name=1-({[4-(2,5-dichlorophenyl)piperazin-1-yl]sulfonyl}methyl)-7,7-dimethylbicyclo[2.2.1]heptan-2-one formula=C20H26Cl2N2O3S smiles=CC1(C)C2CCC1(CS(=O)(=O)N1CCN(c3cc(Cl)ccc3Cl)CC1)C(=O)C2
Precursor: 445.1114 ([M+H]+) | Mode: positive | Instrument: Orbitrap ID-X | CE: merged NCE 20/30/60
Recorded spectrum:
215.0739:100[C10H15O3S+] 151.1116:95[C10H15O+] 109.1008:92[C8H13+] 445.1126:58 81.0695:44[C6H9+] 123.1165:36[C9H15+] 93.0695:27[C7H9+] 107.0852:26[C8H11+] 231.0454:19[C10H13Cl2N2+] 67.0538:17[C5H7+] 133.1010:15[C10H13+] 144.0804:9[C10H10N+] 105.0695:9[C8H9+] 43.0176:8[C2H3O+] 95.0486:7[C6H7O+] 188.0021:6[C8H8Cl2N+]
